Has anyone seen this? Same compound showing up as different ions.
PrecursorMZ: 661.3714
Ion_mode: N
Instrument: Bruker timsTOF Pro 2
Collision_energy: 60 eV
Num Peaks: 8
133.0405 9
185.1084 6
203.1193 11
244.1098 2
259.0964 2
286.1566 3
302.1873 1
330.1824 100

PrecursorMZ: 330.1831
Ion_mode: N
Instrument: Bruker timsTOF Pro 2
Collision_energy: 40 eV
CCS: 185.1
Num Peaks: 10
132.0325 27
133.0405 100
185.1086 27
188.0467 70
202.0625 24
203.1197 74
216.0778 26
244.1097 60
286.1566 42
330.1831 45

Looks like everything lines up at 331.1893 from 661.3714 as [2M-H]-, 331.1904 from 330.1831 as [M-H]- neutral.
Q: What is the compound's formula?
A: C18H25N3O3
Q: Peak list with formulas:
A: from the [2M-H]- precursor, 330.1824 C18H24N3O3-; 286.1566 C16H20N3O2-; 203.1193 C12H15N2O-; 185.1084 C12H13N2-; 133.0405 C7H5N2O-
Q: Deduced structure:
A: CC(C)(C)Cn1c(=O)[nH]c2cccc(C(=O)NCC3CC(O)C3)c21
